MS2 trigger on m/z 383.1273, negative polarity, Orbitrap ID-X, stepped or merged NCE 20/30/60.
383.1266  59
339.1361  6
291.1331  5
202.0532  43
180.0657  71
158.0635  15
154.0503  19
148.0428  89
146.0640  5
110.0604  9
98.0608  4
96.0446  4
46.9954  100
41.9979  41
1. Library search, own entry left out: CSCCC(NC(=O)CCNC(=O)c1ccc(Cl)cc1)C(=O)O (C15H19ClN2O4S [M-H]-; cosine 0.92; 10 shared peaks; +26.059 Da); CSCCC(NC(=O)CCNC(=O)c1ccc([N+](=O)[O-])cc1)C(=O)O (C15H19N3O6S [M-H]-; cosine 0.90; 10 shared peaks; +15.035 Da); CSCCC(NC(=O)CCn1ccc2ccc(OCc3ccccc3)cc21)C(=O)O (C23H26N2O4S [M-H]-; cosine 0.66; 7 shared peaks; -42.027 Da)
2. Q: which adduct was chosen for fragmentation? [M-H]-
3. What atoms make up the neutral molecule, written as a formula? C17H24N2O6S
4. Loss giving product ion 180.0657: C8H13NO3S
5. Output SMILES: COc1ccc(C(=O)NCCC(=O)NC(CCSC)C(=O)O)cc1OC
